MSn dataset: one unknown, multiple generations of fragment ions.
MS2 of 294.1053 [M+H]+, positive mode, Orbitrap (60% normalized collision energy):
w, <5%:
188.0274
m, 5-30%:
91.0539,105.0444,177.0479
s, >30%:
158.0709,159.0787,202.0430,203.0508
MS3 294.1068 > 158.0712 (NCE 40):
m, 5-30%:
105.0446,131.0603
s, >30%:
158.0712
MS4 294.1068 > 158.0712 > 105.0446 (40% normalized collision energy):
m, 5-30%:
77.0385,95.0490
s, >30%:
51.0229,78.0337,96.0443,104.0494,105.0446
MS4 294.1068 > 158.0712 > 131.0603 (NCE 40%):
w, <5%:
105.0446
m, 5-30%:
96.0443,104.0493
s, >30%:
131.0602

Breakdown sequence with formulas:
C17H16N3S+ -(C8H8S)-> C9H8N3+ -(C3H3N)-> C6H5N2+
C17H16N3S+ -(C8H8S)-> C9H8N3+ -(CHN)-> C8H7N2+
formula	C17H15N3S
smiles	Cc1cc(SCc2ccccc2)nc(-c2cccnc2)n1
